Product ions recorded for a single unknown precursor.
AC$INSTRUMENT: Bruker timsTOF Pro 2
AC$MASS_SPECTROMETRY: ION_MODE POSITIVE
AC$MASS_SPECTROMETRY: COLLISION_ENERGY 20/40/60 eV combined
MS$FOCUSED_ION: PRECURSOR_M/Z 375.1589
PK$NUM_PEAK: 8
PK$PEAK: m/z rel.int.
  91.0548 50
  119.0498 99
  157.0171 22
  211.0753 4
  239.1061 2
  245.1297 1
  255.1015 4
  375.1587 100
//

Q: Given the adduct [M+H]+, what is the neutral mass? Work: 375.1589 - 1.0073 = 374.1516 Da.
Formula: C19H23ClN4O2, +1.8 ppm, RDBE 10 (one of 102 candidates at 10 ppm).
Explaining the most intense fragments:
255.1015 C11H16ClN4O+, loss of C8H8O
157.0171 C6H6ClN2O+, loss of C13H18N2O
119.0498 C8H7O+, loss of C11H17ClN4O
91.0548 C7H7+, loss of C12H17ClN4O2
Bond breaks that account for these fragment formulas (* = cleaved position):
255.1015 *N1CCCN(C(=O)c2nn(C)c(C)c2Cl)CC1
157.0171 *C(=O)c1nn(C)c(C)c1Cl
119.0498 *C(=O)c1cccc(C)c1
91.0548 *c1cccc(C)c1
Confirmed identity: 1-(4-chloro-1,5-dimethyl-1H-pyrazole-3-carbonyl)-4-(3-methylbenzoyl)-1,4-diazepane, C19H23ClN4O2, Cc1cccc(C(=O)N2CCCN(C(=O)c3nn(C)c(C)c3Cl)CC2)c1
